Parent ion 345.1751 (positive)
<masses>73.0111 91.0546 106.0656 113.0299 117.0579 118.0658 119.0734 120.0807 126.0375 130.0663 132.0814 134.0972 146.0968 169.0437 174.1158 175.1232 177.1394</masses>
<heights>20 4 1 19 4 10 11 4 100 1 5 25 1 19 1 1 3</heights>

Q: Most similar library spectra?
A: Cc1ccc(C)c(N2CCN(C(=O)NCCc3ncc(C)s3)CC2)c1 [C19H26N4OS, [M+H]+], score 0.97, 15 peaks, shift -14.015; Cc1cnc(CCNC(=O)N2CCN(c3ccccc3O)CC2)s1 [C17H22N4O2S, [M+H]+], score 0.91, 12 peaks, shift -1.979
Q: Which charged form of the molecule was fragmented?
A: [M+H]+
Q: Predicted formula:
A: C18H24N4OS
Q: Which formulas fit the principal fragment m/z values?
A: 134.0972 C9H12N+; 126.0375 C6H8NS+; 113.0299 C5H7NS+
Q: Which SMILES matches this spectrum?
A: Cc1cnc(CCNC(=O)N2CCN(c3ccccc3C)CC2)s1
Q: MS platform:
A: Bruker timsTOF Pro 2
Q: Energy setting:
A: 60 eV
Q: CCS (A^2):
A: 190.7
